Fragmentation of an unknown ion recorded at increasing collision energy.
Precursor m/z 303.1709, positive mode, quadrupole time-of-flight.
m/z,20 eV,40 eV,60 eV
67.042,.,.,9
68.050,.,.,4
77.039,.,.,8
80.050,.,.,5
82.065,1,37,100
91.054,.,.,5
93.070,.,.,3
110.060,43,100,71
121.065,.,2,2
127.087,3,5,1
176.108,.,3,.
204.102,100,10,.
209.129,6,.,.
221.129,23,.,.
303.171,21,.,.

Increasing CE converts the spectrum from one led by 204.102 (C12H14NO2+) to one led by 82.065 (C5H8N+).
Adduct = [M+H]+
Fragments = 221.129 C12H17N2O2+, 204.102 C12H14NO2+, 110.060 C6H8NO+, 82.065 C5H8N+
Formula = C17H22N2O3
Smiles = O=C(NC1CC(=O)N(CCOc2ccccc2)C1)C1CCC1
Name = N-[5-oxo-1-(2-phenoxyethyl)pyrrolidin-3-yl]cyclobutanecarboxamide
